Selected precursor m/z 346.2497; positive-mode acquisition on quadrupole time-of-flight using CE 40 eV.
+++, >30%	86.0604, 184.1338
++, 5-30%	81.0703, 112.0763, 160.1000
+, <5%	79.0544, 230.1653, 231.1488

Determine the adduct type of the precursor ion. [M+H]+
Computed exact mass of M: 345.2416
Give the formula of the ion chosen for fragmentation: C20H32N3O2+
Predicted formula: C20H31N3O2
Top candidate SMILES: C(CCN1CCN(c2ccccc2)CC1)C(=O)NC1CCC(O)CC1
